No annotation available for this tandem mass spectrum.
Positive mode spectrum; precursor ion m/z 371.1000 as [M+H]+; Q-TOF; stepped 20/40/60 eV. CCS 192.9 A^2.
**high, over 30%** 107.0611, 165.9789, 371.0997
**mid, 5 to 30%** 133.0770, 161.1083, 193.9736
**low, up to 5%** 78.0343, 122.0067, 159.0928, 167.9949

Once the [M+H]+ adduct is accounted for, M = 371.1000 - 1.0073 = 370.0927 Da.
Mass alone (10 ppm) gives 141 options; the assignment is C18H18N4OS2, error +1.4 ppm, RDBE 12.
Diagnostic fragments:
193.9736 C8H4NOS2+, loss of C10H15N3
165.9789 C7H4NS2+, loss of C11H15N3O
161.1083 C10H13N2+, loss of C8H6N2OS2
133.0770 C8H9N2+, loss of C10H10N2OS2
107.0611 C6H7N2+, loss of C12H12N2OS2
78.0343 C5H4N+, loss of C13H15N3OS2
Fragment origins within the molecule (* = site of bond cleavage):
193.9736 *C(=O)c1cnc(-c2ccsc2)s1
165.9789 *c1cnc(-c2ccsc2)s1
161.1083 *C1CCN(c2ccccn2)CC1
78.0343 *c1ccccn1
ID: O=C(NC1CCN(c2ccccn2)CC1)c1cnc(-c2ccsc2)s1  FORMULA: C18H18N4OS2
